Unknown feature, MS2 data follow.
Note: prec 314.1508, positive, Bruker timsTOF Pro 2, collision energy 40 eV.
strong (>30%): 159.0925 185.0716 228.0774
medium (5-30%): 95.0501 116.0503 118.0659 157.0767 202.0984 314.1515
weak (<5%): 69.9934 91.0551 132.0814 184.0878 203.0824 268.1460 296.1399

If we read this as [M+H]+, the neutral should be 314.1508 - 1.0073 = 313.1435 Da.
A 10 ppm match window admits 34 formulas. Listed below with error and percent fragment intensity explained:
C8H21FN7O3P +2.5 ppm, 92%
C17H19N3O3 +2.8 ppm, 99%
C9H23N5O5S +4.9 ppm, 68%
C13H23F3NO2P +5.3 ppm, 68%
C10H16FN9O2 +7.7 ppm, 99%
Parsimony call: C17H19N3O3 (+2.8 ppm, RDBE 10) beats C10H16FN9O2, which covers the fragments equally but needs more heteroatom kinds.
Key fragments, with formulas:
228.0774 C12H10N3O2+, loss of C5H10O
203.0824 C11H11N2O2+, loss of C6H9NO
202.0984 C11H12N3O+, loss of C6H8O2
185.0716 C11H9N2O+, loss of C6H11NO2
184.0878 C11H10N3+, loss of C6H10O3
159.0925 C10H11N2+, loss of C7H9NO3
157.0767 C10H9N2+, loss of C7H11NO3
95.0501 C6H7O+, loss of C11H13N3O2
Likely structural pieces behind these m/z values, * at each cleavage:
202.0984 *NC(=O)c1cc(-c2ccccc2)nn1C
185.0716 *C(=O)c1cc(-c2ccccc2)nn1C
159.0925 *c1cc(-c2ccccc2)nn1C
157.0767 *c1cc(-c2ccccc2)nn1C
Structure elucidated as Cn1nc(-c2ccccc2)cc1C(=O)NC1CCCC1C(=O)O; its formula is C17H19N3O3.
